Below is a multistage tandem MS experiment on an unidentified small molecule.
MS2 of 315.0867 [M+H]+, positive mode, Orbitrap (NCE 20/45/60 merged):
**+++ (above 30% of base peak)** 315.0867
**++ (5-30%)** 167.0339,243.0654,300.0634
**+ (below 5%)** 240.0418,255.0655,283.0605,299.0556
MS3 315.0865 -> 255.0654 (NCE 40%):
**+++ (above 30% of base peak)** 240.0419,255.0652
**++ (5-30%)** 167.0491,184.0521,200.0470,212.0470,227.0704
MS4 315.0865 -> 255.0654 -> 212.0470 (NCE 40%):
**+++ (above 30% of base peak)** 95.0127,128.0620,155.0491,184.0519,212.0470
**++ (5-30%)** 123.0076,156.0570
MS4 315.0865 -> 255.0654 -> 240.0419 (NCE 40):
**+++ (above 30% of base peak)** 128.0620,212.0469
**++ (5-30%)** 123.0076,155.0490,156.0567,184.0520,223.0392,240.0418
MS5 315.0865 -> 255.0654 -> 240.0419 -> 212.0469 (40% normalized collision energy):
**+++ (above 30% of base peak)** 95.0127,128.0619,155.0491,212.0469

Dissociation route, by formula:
C17H15O6+ -(C2H4O2)-> C15H11O4+ -(C2H3O)-> C13H8O3+
C17H15O6+ -(C2H4O2)-> C15H11O4+ -(CH3)-> C14H8O4+ -(CO)-> C13H8O3+
1. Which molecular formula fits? C17H14O6
2. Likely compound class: Phenylpropanoids and polyketides > Isoflavonoids > O-methylated isoflavonoids
3. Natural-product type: Shikimates and Phenylpropanoids; Isoflavonoids
4. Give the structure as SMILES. COc1ccc(-c2coc3cc(O)c(OC)cc3c2=O)cc1O
5. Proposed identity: Odoratin
